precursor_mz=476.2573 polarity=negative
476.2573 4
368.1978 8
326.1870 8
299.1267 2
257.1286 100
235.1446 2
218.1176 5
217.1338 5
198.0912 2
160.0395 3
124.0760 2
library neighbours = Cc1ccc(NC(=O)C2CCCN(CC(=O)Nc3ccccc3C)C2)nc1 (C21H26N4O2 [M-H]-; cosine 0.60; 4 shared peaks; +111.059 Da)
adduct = [M-H]-
formula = C28H35N3O4
fragments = 368.1978 C21H26N3O3-; 326.1870 C19H24N3O2-; 257.1286 C15H17N2O2-
smiles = COc1ccc(C(=O)N(C2CCCC2)C2(C(=O)NCc3ccccc3)CCN(C(C)=O)CC2)cc1
name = 1-ACETYL-N-BENZYL-4-(N-CYCLOPENTYL4-METHOXYBENZAMIDO)PIPERIDINE-4-CARBOXAMIDE
instrument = Orbitrap ID-X
collision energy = 20% (normalized)
